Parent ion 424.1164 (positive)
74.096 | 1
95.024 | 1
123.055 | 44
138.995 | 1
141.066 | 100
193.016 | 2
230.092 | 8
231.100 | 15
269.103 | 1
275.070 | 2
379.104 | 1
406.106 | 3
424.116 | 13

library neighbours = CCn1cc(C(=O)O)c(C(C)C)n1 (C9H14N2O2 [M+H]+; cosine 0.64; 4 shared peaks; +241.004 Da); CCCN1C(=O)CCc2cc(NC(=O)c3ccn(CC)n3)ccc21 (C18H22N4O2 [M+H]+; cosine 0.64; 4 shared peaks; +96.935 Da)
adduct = [M+H]+
formula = C21H18ClN5O3
name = N-(4-{[5-(4-CHLOROPHENYL)-1,3,4-OXADIAZOL-2-YL]METHOXY}PHENYL)-1-ETHYL-1H-PYRAZOLE-3-CARBOXAMIDE
smiles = CCn1ccc(C(=O)Nc2ccc(OCc3nnc(-c4ccc(Cl)cc4)o3)cc2)n1
instrument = Orbitrap ID-X
collision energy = 20% (normalized)
